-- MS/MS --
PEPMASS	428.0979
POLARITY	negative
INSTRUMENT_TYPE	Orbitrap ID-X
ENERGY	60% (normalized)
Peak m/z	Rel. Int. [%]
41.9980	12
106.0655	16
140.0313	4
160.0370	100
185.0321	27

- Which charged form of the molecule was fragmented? [M+Cl]-
- Which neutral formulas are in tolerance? C12H24ClN9S2 (+0.1 ppm), C17H18ClF2N7 (+1.2 ppm), C19H18F3N3O3 (-3.9 ppm), C14H24FN5O3S2 (-5.0 ppm); 69 CHNOPSFCl formulas within 5 ppm
- Suggest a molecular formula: C19H18F3N3O3
- Composition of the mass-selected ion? C19H18ClF3N3O3-
- Annotate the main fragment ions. 185.0321 C8H4F3N2-, 160.0370 C7H5F3N-, 140.0313 C7H4F2N-, 106.0655 C7H8N-, 41.9980 CNO-
- How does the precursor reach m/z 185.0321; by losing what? C11H14ClNO3
- Do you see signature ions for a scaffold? 41.9980 = cyanate
- Detected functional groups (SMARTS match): urea, carbamate, benzene ring, trifluoromethyl
- Report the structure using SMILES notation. Cc1ccc(N2CC(CNC(=O)Nc3ccccc3C(F)(F)F)OC2=O)cc1
